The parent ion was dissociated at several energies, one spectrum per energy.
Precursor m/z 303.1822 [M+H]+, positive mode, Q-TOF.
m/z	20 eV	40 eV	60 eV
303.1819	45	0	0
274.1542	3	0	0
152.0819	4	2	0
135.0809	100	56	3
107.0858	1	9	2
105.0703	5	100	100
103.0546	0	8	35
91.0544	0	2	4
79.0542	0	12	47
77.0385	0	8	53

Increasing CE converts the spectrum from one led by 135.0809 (C9H11O+) to one led by 105.0703 (C8H9+).
{"fragments": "135.0809 C9H11O+; 105.0703 C8H9+; 103.0546 C8H7+; 79.0542 C6H7+; 77.0385 C6H5+", "formula": "C16H22N4O2", "smiles": "COc1ccc(C)cc1CNCC1CCOC1c1ncn[nH]1"}
